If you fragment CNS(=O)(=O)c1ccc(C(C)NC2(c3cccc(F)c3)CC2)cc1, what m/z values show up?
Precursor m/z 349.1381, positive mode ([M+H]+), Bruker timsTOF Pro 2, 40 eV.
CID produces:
tall [>30%]: 134.0975
medium [5-30%]: 119.0739, 121.0659, 135.0616 [C9H8F+]
short [<5%]: 103.0550, 115.0549, 152.0880 [C9H11FN+], 198.0586 [C9H12NO2S+]
Ion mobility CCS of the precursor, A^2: 185.9
